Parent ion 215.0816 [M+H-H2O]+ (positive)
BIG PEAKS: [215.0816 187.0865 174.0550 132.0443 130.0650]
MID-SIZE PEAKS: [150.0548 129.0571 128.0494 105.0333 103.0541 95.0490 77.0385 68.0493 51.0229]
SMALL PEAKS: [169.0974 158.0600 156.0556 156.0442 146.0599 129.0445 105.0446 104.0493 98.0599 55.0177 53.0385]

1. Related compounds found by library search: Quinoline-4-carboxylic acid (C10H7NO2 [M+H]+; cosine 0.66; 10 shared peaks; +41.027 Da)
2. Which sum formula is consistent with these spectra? C12H12N2O3
3. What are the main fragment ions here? 187.0865 C11H11N2O+; 158.0600 C10H8NO+; 156.0442 C10H6NO+; 77.0385 C6H5+
4. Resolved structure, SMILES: Cn1c(CCC(=O)O)nc2ccccc2c1=O
5. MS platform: Orbitrap ID-X, MSn scans merged into one pseudo-MS2
6. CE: stepped or merged NCE 20/40/45/60
